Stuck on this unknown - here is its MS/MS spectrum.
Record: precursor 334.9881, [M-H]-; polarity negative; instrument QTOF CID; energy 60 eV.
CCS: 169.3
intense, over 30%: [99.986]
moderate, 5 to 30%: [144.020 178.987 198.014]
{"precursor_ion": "C12H7ClF3N2O2S-", "formula": "C12H8ClF3N2O2S", "groups": "amide; benzene ring; thiazole; trifluoromethyl; aryl chloride", "smiles": "O=C(NCc1csc(=O)[nH]1)c1cc(Cl)cc(C(F)(F)F)c1"}
